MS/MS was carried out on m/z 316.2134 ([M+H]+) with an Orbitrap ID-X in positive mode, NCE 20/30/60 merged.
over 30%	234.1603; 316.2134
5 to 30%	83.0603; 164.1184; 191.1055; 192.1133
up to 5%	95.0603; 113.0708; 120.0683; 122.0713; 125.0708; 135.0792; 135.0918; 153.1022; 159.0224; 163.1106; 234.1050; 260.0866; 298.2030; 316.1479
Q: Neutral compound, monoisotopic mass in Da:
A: 315.2059
Q: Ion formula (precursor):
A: C17H26N5O+
Q: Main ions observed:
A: 234.1603 C13H20N3O+, 192.1133 C10H14N3O+, 191.1055 C10H13N3O+, 164.1184 C9H14N3+, 163.1106 C9H13N3+, 83.0603 C4H7N2+
Q: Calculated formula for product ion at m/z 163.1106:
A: C9H13N3+
Q: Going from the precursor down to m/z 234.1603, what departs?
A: C4H6N2
Q: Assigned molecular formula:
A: C17H25N5O
Q: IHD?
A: 8
Q: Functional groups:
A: alcohol, aniline nitrogen, piperidine, imidazole, pyrimidine
Q: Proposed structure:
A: C1CN(c2cc(CC(C)C)ncn2)CCC1(O)c1nccn1C
